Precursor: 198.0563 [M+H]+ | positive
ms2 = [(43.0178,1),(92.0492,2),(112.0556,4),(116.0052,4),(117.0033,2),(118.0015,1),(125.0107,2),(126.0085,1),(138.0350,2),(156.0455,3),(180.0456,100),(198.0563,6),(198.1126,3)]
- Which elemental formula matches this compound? C9H8FNO3
- Parent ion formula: C9H9FNO3+
- MS2 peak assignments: 180.0456 C9H7FNO2+; 112.0556 C6H7FN+
- Which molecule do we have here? 5-acetamido-2-fluorobenzoic acid
- Report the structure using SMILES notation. OC(=O)c1cc(NC(C)=O)ccc1F
- Which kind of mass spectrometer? Orbitrap ID-X
- CE: NCE 20
